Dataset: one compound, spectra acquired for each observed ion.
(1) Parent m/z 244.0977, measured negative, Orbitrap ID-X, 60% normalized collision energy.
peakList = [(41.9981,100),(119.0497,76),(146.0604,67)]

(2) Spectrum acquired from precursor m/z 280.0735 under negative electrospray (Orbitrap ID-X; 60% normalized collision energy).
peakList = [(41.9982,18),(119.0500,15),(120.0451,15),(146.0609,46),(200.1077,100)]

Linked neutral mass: 245.1050 from 244.0977 as [M-H]-; 245.1041 from 280.0735 as [M+Cl]-
Empirical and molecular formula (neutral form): C14H15NO3
Peak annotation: from the [M-H]- precursor, 41.9981 CNO-
Structure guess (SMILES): O=C(O)c1cccc(C(=O)NC2CC=CCC2)c1
